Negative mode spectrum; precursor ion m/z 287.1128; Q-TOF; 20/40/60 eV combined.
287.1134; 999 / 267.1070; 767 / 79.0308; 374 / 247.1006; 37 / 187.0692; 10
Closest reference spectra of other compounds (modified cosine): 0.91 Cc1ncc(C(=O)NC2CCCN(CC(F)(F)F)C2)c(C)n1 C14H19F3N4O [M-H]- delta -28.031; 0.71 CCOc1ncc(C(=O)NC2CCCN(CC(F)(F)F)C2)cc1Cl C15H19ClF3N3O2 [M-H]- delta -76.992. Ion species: [M-H]-. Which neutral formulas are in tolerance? C12H15F3N4O (+1.0 ppm), C11H20ClF3N2O (-5.4 ppm), C8H22FN4O2PS (+5.4 ppm); 29 CHNOPSFCl formulas within 10 ppm. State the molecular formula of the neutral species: C12H15F3N4O. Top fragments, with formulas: 267.1070 C12H13F2N4O-; 247.1006 C12H12FN4O-. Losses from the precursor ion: FH (hydrogen fluoride) to 267.1070. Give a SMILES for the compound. O=C(NC1CCCN(CC(F)(F)F)C1)c1cncnc1.
